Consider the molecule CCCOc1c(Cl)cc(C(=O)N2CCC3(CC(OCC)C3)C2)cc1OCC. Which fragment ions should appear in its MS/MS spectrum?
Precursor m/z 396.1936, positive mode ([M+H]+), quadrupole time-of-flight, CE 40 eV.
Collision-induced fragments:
strong (>30%): 199.016 170.985
medium (5-30%): 396.195 354.148 241.064 93.070
weak (<5%): 338.116 142.990 136.076 107.050 91.055 77.039
CCS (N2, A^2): 206.9
